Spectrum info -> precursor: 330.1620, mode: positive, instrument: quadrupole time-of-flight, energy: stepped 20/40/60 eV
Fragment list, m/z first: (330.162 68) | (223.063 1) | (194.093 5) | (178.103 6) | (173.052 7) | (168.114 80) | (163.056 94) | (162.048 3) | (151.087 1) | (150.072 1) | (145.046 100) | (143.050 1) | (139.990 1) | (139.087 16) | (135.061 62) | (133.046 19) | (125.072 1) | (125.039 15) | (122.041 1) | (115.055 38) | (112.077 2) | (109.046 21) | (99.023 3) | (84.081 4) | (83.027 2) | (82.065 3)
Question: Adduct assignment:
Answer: [M+H]+
Question: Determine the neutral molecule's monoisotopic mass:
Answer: 329.1540
Question: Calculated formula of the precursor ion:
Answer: C18H21FN3O2+
Question: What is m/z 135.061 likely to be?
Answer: C9H8F+
Question: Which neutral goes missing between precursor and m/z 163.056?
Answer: C8H13N3O
Question: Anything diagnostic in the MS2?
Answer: 109.046 = fluorobenzyl; 84.081 = tetrahydropyridinium (piperidine type)
Question: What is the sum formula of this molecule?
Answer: C18H20FN3O2
Question: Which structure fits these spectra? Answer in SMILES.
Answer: Cc1noc(C2CCCN(C(=O)C3CC3c3ccccc3F)C2)n1
